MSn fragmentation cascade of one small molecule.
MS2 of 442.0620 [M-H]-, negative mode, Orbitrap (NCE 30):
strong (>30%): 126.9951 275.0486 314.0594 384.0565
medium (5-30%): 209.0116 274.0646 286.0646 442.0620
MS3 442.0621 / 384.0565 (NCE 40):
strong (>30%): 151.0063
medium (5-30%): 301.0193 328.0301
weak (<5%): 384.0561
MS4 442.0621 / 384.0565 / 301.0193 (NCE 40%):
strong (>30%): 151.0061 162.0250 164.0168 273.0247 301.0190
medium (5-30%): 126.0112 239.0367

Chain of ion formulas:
C21H17ClN3O4S-, minus C2H2O2 gives C19H15ClN3O2S-
{"formula": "C21H18ClN3O4S", "class": "Benzoxazines / Benzoxazinones", "smiles": "Cc1sc(NC(=O)COc2ccc(Cl)cc2)nc1-c1ccc2c(c1)NC(=O)C(C)O2"}
